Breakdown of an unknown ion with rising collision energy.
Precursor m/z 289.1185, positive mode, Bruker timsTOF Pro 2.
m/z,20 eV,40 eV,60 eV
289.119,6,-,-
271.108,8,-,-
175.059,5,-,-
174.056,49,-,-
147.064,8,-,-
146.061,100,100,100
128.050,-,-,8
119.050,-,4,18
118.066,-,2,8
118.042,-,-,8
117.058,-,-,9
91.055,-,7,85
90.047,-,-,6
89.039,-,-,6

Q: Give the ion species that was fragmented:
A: [M+H]+
Q: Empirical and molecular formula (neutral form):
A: C15H16N2O4
Q: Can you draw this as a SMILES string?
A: O=C(CN1Cc2ccccc2C1=O)NC1CC(C(=O)O)C1
Q: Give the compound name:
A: (1s,3s)-3-[2-(1-oxo-2,3-dihydro-1H-isoindol-2-yl)acetamido]cyclobutane-1-carboxylic acid
